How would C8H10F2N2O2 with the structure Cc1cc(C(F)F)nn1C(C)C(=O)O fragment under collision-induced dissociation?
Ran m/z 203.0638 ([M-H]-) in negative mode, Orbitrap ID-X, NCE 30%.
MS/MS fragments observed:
Large [> 30 %]: 131.0425 [C5H5F2N2-]
Medium [5–30 %]: 111.0363 [C5H4FN2-]	139.0676 [C7H8FN2-]	159.0737 [C7H9F2N2-]
Small [≤ 5 %]: 119.0614 [C7H7N2-]
